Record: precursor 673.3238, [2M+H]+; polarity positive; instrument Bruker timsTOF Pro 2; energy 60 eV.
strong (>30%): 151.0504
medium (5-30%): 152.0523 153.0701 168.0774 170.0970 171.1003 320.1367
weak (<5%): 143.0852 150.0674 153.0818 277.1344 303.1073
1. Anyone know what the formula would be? C19H20N4O2
2. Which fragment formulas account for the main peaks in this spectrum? 170.0970 C12H12N+, 168.0774 C7H10N3O2+, 153.0701 C12H9+, 151.0504 C7H7N2O2+, 150.0674 C7H8N3O+, 143.0852 C11H11+
3. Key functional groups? amide, primary amine, benzene ring, pyrazole
4. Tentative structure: NCC(NC(=O)c1cc2n(n1)CCCO2)c1ccc2ccccc2c1
